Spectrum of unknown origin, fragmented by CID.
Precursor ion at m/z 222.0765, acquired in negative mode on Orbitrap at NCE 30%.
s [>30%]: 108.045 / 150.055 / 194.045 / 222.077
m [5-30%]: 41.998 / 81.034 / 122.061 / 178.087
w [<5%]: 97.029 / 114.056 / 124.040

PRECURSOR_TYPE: [M-H]-
Q: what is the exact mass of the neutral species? 223.0845
Annotated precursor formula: C11H12NO4-
Major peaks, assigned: 194.045 C9H8NO4-; 150.055 C8H8NO2-; 108.045 C6H6NO-
Interpret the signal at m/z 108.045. C6H6NO-
Losses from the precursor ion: C2H4 (ethylene) to 194.045
Signature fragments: 41.998 = cyanate
State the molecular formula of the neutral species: C11H13NO4
What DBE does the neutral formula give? 6
Which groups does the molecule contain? carboxylic acid, amide, furan
Resolved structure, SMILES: Cc1occc1C(=O)NC1(C(=O)O)CCC1
